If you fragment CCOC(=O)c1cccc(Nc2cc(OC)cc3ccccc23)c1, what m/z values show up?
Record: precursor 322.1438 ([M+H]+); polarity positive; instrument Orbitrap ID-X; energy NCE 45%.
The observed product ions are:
| mz | norm. int. | annotation |
| ----- | ----- | ----- |
| 158.073 | 999 | C11H10O+ |
| 173.084 | 67 | C11H11NO+ |
| 217.089 | 69 | C16H11N+ |
| 218.097 | 99 | C16H12N+ |
| 233.084 | 193 | C16H11NO+ |
| 248.108 | 162 | C17H14NO+ |
| 249.115 | 119 | C17H15NO+ |
| 261.079 | 36 | C17H11NO2+ |
| 262.087 | 60 | C17H12NO2+ |
| 263.095 | 52 | C17H13NO2+ |
| 276.103 | 96 | C18H14NO2+ |
| 279.090 | 68 | C17H13NO3+ |
| 280.098 | 51 | C17H14NO3+ |
| 293.106 | 140 | C18H15NO3+ |
| 294.113 | 669 | C18H16NO3+ |
| 322.145 | 102 | C20H20NO3+ |
